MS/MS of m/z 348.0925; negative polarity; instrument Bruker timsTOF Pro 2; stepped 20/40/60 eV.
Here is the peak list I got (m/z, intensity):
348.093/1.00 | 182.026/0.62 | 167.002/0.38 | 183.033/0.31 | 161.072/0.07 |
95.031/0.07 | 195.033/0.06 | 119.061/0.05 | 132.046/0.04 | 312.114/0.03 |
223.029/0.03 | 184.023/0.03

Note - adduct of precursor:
[M-H]-
Which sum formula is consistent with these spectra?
C17H17ClFN3O2
Please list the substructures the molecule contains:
amide; aniline nitrogen; benzene ring; aryl fluoride; aryl chloride
Best-matching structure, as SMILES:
CC(=O)Nc1ccc(NCC(=O)NCc2ccccc2F)c(Cl)c1
Can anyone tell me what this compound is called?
2-[(2-chloro-4-acetamidophenyl)amino]-N-[(2-fluorophenyl)methyl]acetamide
